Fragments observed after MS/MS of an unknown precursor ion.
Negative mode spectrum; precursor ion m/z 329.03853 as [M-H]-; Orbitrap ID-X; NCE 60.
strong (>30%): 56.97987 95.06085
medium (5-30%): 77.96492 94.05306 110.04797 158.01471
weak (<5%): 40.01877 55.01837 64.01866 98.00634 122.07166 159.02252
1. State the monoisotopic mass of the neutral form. 330.0456
2. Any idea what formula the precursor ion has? C11H13N4O4S2-
3. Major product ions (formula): 98.00634 C4H4NS-, 95.06085 C5H7N2-, 94.05306 C5H6N2-, 77.96492 NO2S-
4. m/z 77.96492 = NO2S-
5. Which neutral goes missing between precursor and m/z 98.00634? C7H9N3O4S
6. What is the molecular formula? C11H14N4O4S2
7. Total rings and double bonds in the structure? 7
8. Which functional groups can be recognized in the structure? carboxylic acid; sulfonamide; pyrazole; thiazole
9. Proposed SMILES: Cc1n[nH]c(C)c1S(=O)(=O)NCCc1nc(C(=O)O)cs1
